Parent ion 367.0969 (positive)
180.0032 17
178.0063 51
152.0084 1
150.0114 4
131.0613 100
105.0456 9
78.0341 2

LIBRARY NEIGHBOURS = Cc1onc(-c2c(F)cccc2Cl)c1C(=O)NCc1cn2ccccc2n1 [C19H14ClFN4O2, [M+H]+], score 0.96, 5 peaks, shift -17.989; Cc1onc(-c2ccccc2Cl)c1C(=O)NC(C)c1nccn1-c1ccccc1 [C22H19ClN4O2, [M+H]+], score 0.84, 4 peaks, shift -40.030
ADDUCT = [M+H]+
CANDIDATE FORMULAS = C17H14N6O2S (-0.7 ppm), C13H17ClF2N4O4 (-2.8 ppm), C19H15ClN4O2 (+3.5 ppm); 145 CHNOPSFCl formulas within 10 ppm
FORMULA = C19H15ClN4O2
PRECURSOR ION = C19H16ClN4O2+
SMILES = Cc1onc(-c2ccccc2Cl)c1C(=O)NCc1cn2ccccc2n1
NAME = 3-(2-chlorophenyl)-N-({imidazo[1,2-a]pyridin-2-yl}methyl)-5-methyl-1,2-oxazole-4-carboxamide
INSTRUMENT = Bruker timsTOF Pro 2
COLLISION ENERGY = 40 eV
CCS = 183.3
